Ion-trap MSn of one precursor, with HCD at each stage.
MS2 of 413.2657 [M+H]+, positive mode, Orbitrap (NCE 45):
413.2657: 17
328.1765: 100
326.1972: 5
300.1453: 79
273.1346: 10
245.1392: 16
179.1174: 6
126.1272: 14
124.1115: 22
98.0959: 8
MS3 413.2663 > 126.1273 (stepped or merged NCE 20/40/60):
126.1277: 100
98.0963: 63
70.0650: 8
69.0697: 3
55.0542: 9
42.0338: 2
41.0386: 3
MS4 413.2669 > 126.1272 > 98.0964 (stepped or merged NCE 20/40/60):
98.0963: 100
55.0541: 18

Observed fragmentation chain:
C22H33N6O2+ -(C14H17N5O2)-> C8H16N+ -(C2H4)-> C6H12N+
1. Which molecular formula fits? C22H32N6O2
2. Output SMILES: Cc1cc(C)c2c(N3CCOCC3)nc(C(=O)NCCCN3CCCCC3)nc2n1
